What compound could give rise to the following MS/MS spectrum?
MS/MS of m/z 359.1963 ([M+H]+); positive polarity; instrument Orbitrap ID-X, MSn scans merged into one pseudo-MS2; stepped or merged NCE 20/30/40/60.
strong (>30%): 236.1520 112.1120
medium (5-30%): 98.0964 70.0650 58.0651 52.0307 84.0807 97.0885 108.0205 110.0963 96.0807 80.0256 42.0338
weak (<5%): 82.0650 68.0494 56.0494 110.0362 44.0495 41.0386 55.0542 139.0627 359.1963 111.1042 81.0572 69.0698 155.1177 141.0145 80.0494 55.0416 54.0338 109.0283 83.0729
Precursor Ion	C20H27N2O4+
Formula	C20H26N2O4
Smiles	COc1ccccc1OCc1ccc(C(=O)NCC2CCCN(C)C2)o1
